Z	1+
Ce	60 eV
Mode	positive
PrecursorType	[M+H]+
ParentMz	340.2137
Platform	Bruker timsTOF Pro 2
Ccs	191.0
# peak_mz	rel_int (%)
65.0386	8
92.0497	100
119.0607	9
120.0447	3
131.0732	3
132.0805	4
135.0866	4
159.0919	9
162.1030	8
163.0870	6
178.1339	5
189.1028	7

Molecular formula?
C19H25N5O
Propose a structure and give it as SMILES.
Cc1cccc(C(=O)N2CCN(c3cc(C)nc(C(C)C)n3)CC2)n1
